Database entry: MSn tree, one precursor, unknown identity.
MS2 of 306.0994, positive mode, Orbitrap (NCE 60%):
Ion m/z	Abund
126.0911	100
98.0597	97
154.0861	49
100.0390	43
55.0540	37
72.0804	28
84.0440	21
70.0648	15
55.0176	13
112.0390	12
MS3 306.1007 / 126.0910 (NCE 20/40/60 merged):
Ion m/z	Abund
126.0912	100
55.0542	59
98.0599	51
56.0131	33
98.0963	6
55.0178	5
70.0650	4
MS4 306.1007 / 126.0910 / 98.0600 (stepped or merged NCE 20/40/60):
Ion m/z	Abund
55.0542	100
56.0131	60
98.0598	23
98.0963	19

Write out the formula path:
C15H17ClN3O2+, minus C8H5ClN2O gives C7H12NO+, minus C2H4 gives C5H8NO+
Question: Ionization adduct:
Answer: [M+H]+
Question: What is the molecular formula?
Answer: C15H16ClN3O2
Question: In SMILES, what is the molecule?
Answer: O=C(CCc1nc(-c2ccc(Cl)cc2)no1)N1CCCC1
Question: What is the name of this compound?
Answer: 3-(4-chlorophenyl)-5-[3-oxo-3-(1-pyrrolidinyl)propyl]-1,2,4-oxadiazole
